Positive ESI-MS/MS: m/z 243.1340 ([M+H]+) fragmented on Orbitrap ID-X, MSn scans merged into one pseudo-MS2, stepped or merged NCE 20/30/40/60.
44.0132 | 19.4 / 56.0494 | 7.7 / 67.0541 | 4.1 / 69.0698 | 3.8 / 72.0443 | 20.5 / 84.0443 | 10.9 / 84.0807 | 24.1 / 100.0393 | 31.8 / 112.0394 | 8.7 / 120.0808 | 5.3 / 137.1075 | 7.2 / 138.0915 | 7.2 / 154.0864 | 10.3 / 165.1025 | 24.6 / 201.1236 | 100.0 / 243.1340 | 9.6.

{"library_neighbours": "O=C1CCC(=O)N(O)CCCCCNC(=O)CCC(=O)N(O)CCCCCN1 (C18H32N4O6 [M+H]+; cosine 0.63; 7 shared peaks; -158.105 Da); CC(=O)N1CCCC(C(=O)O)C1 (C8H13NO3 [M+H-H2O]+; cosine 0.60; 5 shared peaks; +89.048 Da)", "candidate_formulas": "C11H18N2O4 (+0.3 ppm), C9H20F2N2OS (+1.2 ppm), C6H19ClN6O2 (+3.8 ppm), C8H19FN2O5 (-4.4 ppm)", "formula": "C11H18N2O4", "fragments": "201.1236 C9H17N2O3+; 165.1025 C9H13N2O+; 100.0393 C4H6NO2+; 84.0807 C5H10N+; 72.0443 C3H6NO+", "groups": "amide, imide", "name": "UNII-73HDP58ZFK", "smiles": "CC(=O)N(O)CCCCCN1C(=O)CCC1=O"}
